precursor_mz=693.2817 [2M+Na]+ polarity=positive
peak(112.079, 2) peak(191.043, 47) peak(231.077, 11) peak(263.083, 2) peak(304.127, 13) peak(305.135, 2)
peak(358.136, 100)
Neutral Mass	335.1457
Formula	C14H20F3N3O3
Smiles	n1c(C)c(C(=O)N2CC(OC)CC2COC)cn1CC(F)(F)F
Instrument	Bruker timsTOF Pro 2
Collision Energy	60 eV
Ccs	255.5
